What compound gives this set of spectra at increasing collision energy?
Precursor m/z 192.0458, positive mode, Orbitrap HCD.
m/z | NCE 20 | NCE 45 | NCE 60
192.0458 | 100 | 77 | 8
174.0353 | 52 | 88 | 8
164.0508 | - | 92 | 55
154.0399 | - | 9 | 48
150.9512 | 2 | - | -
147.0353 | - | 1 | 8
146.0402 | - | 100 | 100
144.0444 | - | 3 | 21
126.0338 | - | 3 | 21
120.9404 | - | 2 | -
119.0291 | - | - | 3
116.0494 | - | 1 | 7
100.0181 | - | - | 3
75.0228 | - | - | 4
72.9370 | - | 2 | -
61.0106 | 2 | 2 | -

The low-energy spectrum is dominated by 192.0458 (C10H7FNO2+), the high-energy spectrum by 146.0402 (C9H5FN+).
Adduct: [M+H]+
Formula: C10H6FNO2
Smiles: O=C(O)c1cc(F)cc2cccnc12
